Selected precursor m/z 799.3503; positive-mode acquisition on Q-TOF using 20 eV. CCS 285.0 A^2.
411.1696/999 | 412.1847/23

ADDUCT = [2M+Na]+
NEUTRAL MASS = 388.1798
FORMULA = C21H25FN2O4
PRECURSOR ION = C42H50F2N4NaO8+
FRAGMENTS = 411.1696 C21H25FN2NaO4+
